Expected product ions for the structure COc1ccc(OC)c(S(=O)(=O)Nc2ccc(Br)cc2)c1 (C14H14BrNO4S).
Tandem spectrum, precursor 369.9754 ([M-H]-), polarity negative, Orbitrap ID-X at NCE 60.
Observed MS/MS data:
5–30 %: [168.9534 [C6H4BrN-] 169.9612 [C6H5BrN-] 196.0404 247.9717]
> 30 %: [61.9883 78.9190 [Br-] 95.0140 275.9666]
